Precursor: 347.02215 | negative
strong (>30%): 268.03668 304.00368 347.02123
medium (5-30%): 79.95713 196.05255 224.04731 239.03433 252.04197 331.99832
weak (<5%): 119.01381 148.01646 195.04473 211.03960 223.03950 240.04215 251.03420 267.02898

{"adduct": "[M-H]-", "neutral_mass": "348.0304", "candidate_formulas": "C14H14F2O4S2 (-2.1 ppm), C16H12O7S (-2.7 ppm), C11H11Cl2FN6O2 (-3.0 ppm), C17H8ClF3N2O (+4.9 ppm); 74 CHNOPSFCl formulas within 5 ppm", "formula": "C16H12O7S", "precursor_ion": "C16H11O7S-", "fragments": "304.00368 C14H8O6S-, 224.04731 C14H8O3-, 79.95713 O3S-", "diagnostic_ions": "79.95713 = SO3 radical anion", "smiles": "COc1ccc(-c2coc3cc(O)ccc3c2=O)cc1S(=O)(=O)O", "instrument": "Orbitrap ID-X, MSn scans merged into one pseudo-MS2", "collision_energy": "NCE 20/40/45/60 merged"}
